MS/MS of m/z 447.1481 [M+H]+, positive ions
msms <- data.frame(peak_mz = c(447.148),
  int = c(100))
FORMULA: C24H22N4O3S
PRECURSOR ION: C24H23N4O3S+
RDBE: 16
GROUPS: ester; methoxy; benzene ring; pyrrolidine; thiazole
SMILES: COC(=O)c1ccc(Cn2nc(-c3ccccc3)c3sc(N4CCCC4)nc3c2=O)cc1
INSTRUMENT: Orbitrap ID-X
COLLISION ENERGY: NCE 20
